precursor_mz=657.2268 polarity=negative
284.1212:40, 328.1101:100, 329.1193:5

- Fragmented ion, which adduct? [2M-H]-
- So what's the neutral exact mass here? 329.1176
- Provide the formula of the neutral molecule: C17H16FN3O3
- Assigned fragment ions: 328.1101 C17H15FN3O3-
- DBE: 11
- Which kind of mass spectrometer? Bruker timsTOF Pro 2
- CE: 20/40/60 eV combined
- Collision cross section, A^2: 254.2
